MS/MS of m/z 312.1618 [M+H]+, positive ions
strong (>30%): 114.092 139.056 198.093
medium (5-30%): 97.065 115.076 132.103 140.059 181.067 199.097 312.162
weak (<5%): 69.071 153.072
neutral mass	311.1533
candidate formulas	C16H22FNO4 (+4.0 ppm), C9H25N7OS2 (-5.4 ppm), C10H23FN5O3P (+7.3 ppm), C11H20F3N5O2 (-7.7 ppm), C17H23F2NS (+8.3 ppm); 26 CHNOPSFCl formulas within 10 ppm
formula	C16H22FNO4
smiles	C(=O)(O)CCC(C)(C)NC(=O)CCc1ccc(OC)c(F)c1
instrument	Bruker timsTOF Pro 2
collision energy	20 eV
ccs	172.7
